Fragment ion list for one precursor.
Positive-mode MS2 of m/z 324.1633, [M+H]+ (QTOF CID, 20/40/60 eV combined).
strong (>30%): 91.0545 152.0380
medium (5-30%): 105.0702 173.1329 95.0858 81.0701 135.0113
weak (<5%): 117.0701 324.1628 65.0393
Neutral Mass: 323.1555
Diagnostic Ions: 91.0545 = benzyl/tropylium
Formula: C17H25NO3S
Rdbe: 6
Smiles: CC(C(=O)NC1CCCCC1Cc1ccccc1)S(C)(=O)=O
Name: N-(2-benzylcyclohexyl)-2-methanesulfonylpropanamide
